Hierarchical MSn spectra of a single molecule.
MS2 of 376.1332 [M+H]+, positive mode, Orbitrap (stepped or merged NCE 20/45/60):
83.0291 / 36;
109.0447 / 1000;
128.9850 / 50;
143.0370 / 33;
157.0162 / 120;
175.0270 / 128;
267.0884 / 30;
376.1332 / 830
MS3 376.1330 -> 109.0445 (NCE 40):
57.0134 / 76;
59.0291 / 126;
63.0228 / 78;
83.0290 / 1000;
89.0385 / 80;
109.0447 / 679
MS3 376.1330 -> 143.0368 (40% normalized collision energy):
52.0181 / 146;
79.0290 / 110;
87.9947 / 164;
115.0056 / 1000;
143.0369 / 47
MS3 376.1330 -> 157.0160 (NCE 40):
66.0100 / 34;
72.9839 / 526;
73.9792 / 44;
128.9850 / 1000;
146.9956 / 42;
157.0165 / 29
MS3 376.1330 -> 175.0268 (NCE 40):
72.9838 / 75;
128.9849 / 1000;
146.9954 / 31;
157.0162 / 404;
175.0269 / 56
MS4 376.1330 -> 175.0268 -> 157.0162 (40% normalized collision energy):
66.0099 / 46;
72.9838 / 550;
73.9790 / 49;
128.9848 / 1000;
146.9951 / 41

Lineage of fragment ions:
C18H20ClFN5O+ -(C11H14ClN5O)-> C7H6F+
C18H20ClFN5O+ -(C12H14FN3)-> C6H6ClN2O+
What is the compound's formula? C18H19ClFN5O. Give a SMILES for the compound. CCn1cc(Cl)c(C(=O)Nc2c(C)nn(Cc3cccc(F)c3)c2C)n1.
